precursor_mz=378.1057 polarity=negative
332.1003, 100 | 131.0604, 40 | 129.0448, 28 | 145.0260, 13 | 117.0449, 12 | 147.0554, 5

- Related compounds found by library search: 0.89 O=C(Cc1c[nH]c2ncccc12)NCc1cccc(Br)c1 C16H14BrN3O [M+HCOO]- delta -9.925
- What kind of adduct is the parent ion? [M+HCOO]-
- Formulas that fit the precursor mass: C8H21Cl2N7O3 (-2.4 ppm), C9H16ClN9O3 (+3.1 ppm), C17H14F3N3O (-4.2 ppm), C9H24ClN5O2S2 (+4.5 ppm); 34 CHNOPSFCl formulas within 5 ppm
- Which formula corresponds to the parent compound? C17H14F3N3O
- Major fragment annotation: 332.1003 C17H13F3N3O-, 131.0604 C8H7N2-, 129.0448 C8H5N2-
- Translate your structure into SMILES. O=C(Cc1c[nH]c2ncccc12)NCc1ccc(C(F)(F)F)cc1
- What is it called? 2-{1H-PYRROLO[2,3-B]PYRIDIN-3-YL}-N-{[4-(TRIFLUOROMETHYL)PHENYL]METHYL}ACETAMIDE
- Which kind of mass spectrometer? Orbitrap ID-X
- Collision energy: merged NCE 15/20/60
